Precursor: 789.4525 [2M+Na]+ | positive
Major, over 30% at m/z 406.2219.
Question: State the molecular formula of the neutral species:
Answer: C21H29N5O2
Question: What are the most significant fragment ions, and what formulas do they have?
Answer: 406.2219 C21H29N5NaO2+
Question: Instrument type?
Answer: Bruker timsTOF Pro 2
Question: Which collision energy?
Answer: 20 eV
Question: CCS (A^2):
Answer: 272.7
